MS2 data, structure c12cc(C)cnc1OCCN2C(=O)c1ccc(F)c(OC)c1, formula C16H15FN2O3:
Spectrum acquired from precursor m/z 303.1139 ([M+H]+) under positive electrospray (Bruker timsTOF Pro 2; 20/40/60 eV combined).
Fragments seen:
> 75.023 48
> 77.039 141
> 95.029 248
> 97.045 50
> 110.016 124
> 125.040 342
> 153.035 1000
> 303.115 674
